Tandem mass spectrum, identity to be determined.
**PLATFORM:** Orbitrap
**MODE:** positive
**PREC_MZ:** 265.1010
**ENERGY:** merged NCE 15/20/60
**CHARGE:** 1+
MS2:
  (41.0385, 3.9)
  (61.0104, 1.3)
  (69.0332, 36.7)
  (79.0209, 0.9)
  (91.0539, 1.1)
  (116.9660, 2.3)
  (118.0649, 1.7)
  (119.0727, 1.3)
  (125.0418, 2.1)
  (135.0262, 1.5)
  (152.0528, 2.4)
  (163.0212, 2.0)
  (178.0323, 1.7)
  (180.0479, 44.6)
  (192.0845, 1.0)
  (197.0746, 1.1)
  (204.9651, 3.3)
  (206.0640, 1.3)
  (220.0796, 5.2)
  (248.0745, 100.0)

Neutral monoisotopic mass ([M+H]+): 265.1010 - 1.0073 = 264.0937 Da
For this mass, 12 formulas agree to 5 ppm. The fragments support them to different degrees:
C13H16N2O2S +1.8 ppm, 97%
C10H17FN2O3S -2.5 ppm, 73%
C8H11F3N6O -3.5 ppm, 70%
On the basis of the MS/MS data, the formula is C13H16N2O2S (+1.8 ppm; 7 rings and double bonds).
Annotated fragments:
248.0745 C13H14NO2S+, loss of ammonia (H3N)
220.0796 C12H14NOS+, loss of formamide (or NH3 + CO) (CH3NO)
180.0479 C9H10NOS+, loss of C4H7NO
69.0332 C4H5O+, loss of C9H12N2OS
41.0385 C3H5+, loss of C10H12N2O2S
Candidate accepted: NC(=O)c1c(NC(=O)C2CC2)sc2c1CCCC2, C13H16N2O2S.
